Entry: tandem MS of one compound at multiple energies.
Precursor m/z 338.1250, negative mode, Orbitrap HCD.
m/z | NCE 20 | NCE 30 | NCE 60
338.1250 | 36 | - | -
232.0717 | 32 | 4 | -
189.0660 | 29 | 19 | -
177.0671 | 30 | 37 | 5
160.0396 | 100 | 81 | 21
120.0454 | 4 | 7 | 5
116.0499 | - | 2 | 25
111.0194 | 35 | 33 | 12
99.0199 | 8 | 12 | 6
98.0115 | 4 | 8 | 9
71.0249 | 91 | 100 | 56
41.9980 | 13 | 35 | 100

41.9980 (CNO-) becomes the base peak at high energy, while 160.0396 (C9H6NO2-) holds that role at low energy.
Question: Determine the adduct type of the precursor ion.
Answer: [M-H]-
Question: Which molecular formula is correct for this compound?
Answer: C17H17N5O3
Question: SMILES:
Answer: N(CC(=O)NCc1nc(-c2cccn2C)no1)C(=O)c1ccccc1
